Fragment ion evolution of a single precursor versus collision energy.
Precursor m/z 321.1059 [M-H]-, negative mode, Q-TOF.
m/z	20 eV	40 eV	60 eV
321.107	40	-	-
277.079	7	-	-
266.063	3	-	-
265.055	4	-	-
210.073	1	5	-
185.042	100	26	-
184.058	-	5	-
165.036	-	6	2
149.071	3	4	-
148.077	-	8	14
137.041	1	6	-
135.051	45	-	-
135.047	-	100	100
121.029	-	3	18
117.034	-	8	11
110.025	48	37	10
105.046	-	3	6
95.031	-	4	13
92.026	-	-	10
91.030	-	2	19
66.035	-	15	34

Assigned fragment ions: 185.042 C9H7F2O2-; 148.077 C9H10NO-; 121.029 C7H5O2-; 117.034 C8H5O-; 110.025 C5H4NO2-; 92.026 C6H4O-; 91.030 C5H3N2-; 66.035 C4H4N-. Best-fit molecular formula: C16H16F2N2O3. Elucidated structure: O=C(c1ccc[nH]1)N1CCOC(c2cccc(OC(F)F)c2)C1.
